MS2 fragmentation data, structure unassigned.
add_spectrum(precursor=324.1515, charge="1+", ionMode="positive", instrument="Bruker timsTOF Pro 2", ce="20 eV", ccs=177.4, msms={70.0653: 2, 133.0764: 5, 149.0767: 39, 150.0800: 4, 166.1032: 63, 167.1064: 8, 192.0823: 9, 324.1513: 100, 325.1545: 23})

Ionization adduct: [M+H]+
The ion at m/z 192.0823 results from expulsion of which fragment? C8H8N2
Which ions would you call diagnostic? 70.0653 = pyrrolinium (proline/pyrrolidine immonium)
Provide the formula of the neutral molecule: C19H18FN3O
Calc. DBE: 12
What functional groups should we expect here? urea, benzene ring, indole, pyrrolidine, aryl fluoride
Top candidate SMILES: O=C(Nc1ccc2[nH]ccc2c1)N1CCCC1c1ccc(F)cc1
Name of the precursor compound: 2-(4-fluorophenyl)-N-(1H-indol-5-yl)pyrrolidine-1-carboxamide
